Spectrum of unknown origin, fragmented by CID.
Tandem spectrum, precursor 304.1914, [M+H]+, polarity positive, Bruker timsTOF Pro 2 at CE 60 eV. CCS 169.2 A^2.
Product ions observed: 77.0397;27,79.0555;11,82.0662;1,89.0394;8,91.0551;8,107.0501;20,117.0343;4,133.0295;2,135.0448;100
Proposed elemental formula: C18H25NO3
Connectivity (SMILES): O=C(O)c1cccc(CN2CCC(C3CCCCO3)CC2)c1
